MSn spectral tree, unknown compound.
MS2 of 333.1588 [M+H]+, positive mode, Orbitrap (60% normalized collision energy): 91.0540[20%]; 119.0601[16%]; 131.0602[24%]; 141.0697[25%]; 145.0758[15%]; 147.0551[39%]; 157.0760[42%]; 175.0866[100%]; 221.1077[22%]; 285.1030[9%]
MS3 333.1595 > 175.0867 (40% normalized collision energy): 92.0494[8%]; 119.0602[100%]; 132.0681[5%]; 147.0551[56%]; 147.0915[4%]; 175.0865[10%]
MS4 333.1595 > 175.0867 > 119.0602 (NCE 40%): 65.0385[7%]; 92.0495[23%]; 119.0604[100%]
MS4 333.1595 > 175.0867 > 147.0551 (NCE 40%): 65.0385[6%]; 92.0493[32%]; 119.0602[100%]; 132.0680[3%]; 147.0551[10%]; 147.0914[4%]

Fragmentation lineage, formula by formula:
C21H21N2O2+ -(C11H10O)-> C10H11N2O+ -(C3H4O)-> C7H7N2+
C21H21N2O2+ -(C11H10O)-> C10H11N2O+ -(C2H4)-> C8H7N2O+
Candidate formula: C21H20N2O2
Elucidated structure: COCc1nc2ccccc2n1CCOc1cccc2ccccc12
